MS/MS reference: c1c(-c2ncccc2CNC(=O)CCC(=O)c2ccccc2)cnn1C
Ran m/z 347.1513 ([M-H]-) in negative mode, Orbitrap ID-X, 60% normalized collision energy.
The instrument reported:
abundant [above 30% of base peak]: 133.0651 [C9H9O-], 158.0602 [C10H8NO-], 55.0183 [C3H3O-], 41.9980 [CNO-], 98.0241 [C4H4NO2-], 187.0979 [C10H11N4-]. less abundant [5-30%]: 131.0495 [C9H7O-], 144.0558 [C8H6N3-], 117.0452 [C7H5N2-], 156.0560 [C9H6N3-], 159.0443 [C10H7O2-], 131.0610 [C8H7N2-].
